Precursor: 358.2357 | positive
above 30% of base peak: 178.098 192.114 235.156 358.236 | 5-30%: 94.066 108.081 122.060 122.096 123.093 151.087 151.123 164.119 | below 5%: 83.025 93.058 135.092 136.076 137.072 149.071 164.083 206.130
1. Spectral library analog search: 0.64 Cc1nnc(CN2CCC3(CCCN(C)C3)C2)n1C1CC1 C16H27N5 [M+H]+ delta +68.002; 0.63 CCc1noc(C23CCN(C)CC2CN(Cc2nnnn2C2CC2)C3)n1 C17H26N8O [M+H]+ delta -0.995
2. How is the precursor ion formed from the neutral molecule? [M+H]+
3. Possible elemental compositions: C15H28FN7O2 (-1.2 ppm), C18H27N7O (+2.0 ppm), C16H32N5O2P (-2.6 ppm), C17H32ClN5O (-3.1 ppm), C18H35N3S2 (+3.3 ppm); 25 CHNOPSFCl formulas within 10 ppm
4. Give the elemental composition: C18H27N7O
5. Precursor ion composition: C18H28N7O+
6. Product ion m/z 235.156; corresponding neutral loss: C6H9N3
7. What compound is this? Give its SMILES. Cc1noc(C23CCN(C)CC2CN(Cc2nnc(C)n2C2CC2)C3)n1
8. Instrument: Bruker timsTOF Pro 2
9. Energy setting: 20/40/60 eV combined
10. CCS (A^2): 188.2
